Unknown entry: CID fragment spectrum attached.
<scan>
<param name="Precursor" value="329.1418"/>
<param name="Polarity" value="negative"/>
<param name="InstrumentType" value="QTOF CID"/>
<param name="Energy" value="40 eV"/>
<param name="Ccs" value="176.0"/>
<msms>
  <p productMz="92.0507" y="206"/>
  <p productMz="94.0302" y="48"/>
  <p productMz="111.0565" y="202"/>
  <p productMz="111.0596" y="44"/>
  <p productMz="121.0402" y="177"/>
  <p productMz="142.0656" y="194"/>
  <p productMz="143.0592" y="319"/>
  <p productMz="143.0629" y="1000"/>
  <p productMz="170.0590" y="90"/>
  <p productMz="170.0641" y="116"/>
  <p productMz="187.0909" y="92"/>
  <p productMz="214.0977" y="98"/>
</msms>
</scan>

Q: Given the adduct [M-H]-, what is the neutral mass? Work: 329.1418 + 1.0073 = 330.1491 Da.
48 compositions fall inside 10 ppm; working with C17H19FN4O2 (-0.4 ppm; RDBE 10).
What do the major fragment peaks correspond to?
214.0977 C12H12N3O-, loss of C5H6FNO
170.0641 C8H9FNO2-, loss of C9H9N3
143.0629 C6H8FN2O-, loss of C11H10N2O
142.0656 C10H8N-, loss of C7H10FN3O2
121.0402 C6H5N2O-, loss of C11H13FN2O
111.0565 C5H7N2O-, loss of C12H11FN2O
94.0302 C5H4NO-, loss of C12H14FN3O
Candidate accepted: NC(=O)C1CC(F)CN1C(=O)CCc1cnn(-c2ccccc2)c1, C17H19FN4O2.
